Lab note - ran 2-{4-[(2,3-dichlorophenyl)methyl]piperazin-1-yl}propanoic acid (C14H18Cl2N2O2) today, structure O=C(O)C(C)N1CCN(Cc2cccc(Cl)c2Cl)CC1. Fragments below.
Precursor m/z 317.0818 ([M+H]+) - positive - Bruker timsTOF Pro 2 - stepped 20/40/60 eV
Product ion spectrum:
**mid [5–30 %]** 84.0683 [C4H8N2+], 122.9998 [C7H4Cl+], 271.0766 [C13H17Cl2N2+]
**high [> 30 %]** 113.1075 [C6H13N2+], 158.9768 [C7H5Cl2+], 317.0822 [C14H19Cl2N2O2+]
Ion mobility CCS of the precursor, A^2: 169.3
